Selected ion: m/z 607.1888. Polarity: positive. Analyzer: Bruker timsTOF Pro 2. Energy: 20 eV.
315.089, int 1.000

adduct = [2M+Na]+
formula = C13H16N4O2S
precursor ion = C26H32N8NaO4S2+
